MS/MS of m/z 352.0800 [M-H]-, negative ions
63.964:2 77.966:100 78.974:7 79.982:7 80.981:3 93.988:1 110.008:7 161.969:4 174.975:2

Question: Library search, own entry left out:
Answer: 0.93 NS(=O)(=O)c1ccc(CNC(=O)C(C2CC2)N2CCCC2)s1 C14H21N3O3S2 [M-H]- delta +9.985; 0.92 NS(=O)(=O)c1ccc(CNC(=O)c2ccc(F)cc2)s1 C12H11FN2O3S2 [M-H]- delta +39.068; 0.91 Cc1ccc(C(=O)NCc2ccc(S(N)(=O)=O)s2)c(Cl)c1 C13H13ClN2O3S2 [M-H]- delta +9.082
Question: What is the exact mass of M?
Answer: 353.0868
Question: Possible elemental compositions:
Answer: C15H19N3O3S2 (+1.4 ppm), C12H12FN7O5 (-3.2 ppm), C9H21FNO10P (-4.1 ppm); 103 CHNOPSFCl formulas within 10 ppm
Question: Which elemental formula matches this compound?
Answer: C15H19N3O3S2
Question: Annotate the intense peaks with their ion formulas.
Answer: 161.969 C4H4NO2S2-; 110.008 C5H4NS-; 80.981 C4HS-; 79.982 H2NO2S-; 78.974 HNO2S-; 77.966 NO2S-
Question: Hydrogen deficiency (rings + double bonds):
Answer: 8
Question: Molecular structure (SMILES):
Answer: Cc1ccc(CN(C)C(=O)NCc2ccc(S(N)(=O)=O)s2)cc1
Question: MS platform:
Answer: Bruker timsTOF Pro 2
Question: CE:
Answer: 60 eV
Question: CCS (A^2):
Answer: 177.9
